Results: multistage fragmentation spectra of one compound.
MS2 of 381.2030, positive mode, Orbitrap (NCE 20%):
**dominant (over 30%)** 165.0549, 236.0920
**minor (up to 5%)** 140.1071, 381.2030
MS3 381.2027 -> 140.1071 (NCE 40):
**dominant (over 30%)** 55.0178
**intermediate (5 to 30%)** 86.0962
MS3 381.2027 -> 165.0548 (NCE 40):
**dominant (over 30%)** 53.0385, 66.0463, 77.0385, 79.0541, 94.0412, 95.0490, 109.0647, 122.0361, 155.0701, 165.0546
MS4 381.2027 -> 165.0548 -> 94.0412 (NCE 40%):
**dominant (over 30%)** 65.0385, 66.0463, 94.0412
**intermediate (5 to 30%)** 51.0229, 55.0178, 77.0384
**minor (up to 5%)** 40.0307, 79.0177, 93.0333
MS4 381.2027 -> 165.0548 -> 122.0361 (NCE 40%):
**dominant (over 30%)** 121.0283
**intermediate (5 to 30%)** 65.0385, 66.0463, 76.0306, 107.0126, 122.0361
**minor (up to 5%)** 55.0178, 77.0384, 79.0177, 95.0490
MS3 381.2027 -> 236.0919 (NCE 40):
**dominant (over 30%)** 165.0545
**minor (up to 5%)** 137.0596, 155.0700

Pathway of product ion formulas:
C19H29N2O6+ -(C11H15NO5)-> C8H14NO+
C19H29N2O6+ -(C10H20N2O3)-> C9H9O3+ -(C3H3O2)-> C6H6O+
C19H29N2O6+ -(C10H20N2O3)-> C9H9O3+ -(C2H3O)-> C7H6O2+
C19H29N2O6+ -(C7H15NO2)-> C12H14NO4+
- Give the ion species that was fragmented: [M+H]+
- Which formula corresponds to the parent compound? C19H28N2O6
- Structure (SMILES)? COC(=O)C(CC(C)C)NC(=O)CCNC(=O)c1ccc(OC)c(OC)c1
- Any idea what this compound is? methyl N-)(3,4-dimethoxyphenyl)carbonyl(-beta-alanylleucinate
